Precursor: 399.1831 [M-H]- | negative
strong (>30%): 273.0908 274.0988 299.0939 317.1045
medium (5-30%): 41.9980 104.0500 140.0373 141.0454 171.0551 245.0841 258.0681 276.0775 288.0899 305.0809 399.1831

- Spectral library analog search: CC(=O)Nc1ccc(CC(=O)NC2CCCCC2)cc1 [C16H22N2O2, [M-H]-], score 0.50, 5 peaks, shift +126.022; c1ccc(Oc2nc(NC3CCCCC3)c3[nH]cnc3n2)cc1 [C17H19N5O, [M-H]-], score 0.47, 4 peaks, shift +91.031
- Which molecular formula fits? C24H24N4O2
- PRECURSOR_FORMULA: C24H23N4O2-
- Which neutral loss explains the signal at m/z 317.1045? C6H10
- Deduced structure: Cc1ccc(-n2[nH]c3c(cnc4ccc(C(=O)NC5CCCCC5)cc43)c2=O)cc1
- Instrument: Orbitrap ID-X
- Which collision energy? 75% (normalized)
